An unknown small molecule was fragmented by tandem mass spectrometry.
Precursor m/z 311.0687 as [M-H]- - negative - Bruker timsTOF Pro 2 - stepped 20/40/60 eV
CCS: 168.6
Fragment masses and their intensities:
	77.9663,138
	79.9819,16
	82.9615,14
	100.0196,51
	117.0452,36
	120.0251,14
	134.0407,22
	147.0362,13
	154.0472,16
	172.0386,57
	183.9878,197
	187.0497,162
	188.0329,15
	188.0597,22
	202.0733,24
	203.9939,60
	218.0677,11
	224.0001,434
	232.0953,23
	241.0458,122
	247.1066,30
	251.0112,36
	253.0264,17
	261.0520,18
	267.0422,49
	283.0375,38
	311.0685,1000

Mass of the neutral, [M-H]- basis: 311.0687 + 1.0073 = 312.0760 Da
10 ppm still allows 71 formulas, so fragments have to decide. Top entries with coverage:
C13H13FN2O6 +0.7 ppm, 60%
C11H15F3N2O3S +1.4 ppm, 67%
C9H12N8O3S +2.1 ppm, 63%
The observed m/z 183.9878 matches C7H3FNO2S-, which is contained in C11H15F3N2O3S and absent from C9H12N8O3S.
Formula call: C11H15F3N2O3S | +1.4 ppm | RDBE 4
Formulas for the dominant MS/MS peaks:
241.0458 C10H10FN2O2S-, loss of CH4F2O
224.0001 C7H5F3NO2S-, loss of C4H9NO
203.9939 C7H4F2NO2S-, loss of C4H10FNO
183.9878 C7H3FNO2S-, loss of C4H11F2NO
77.9663 NO2S-, loss of C11H14F3NO
Record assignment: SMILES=c1cc(S(N)(=O)=O)c(C(F)(F)F)cc1N(CC)CCO; formula=C11H15F3N2O3S
